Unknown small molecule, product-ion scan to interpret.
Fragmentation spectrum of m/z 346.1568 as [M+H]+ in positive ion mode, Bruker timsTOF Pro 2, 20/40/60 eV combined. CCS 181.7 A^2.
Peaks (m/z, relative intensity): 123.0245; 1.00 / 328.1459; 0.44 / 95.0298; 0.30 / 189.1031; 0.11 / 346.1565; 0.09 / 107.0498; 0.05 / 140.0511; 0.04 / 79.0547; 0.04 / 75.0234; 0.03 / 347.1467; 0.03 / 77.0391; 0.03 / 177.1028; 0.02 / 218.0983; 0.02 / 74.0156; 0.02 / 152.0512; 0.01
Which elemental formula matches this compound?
C18H20FN3O3
Write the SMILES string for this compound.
O=C(NCC1CC(c2nc(C3CC3)no2)CC1O)c1ccc(F)cc1
